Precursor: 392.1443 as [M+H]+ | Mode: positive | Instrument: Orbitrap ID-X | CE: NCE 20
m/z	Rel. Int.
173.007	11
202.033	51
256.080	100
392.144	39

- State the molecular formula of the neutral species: C19H22FN3O3S
- Assigned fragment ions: 256.080 C12H15FNO2S+, 202.033 C8H9FNO2S+, 173.007 C7H6FO2S+
- SMILES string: Cc1cc(F)ccc1S(=O)(=O)N1CCC(COc2ccc(C3CC3)nn2)C1
